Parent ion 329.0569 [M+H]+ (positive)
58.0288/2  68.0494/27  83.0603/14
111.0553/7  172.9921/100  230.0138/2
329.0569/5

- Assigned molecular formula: C13H14Cl2N4O2
- Which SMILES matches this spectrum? CC(NC(=O)Cn1cc(CO)nn1)c1ccc(Cl)cc1Cl
- Instrument: Orbitrap ID-X
- Which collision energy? NCE 20
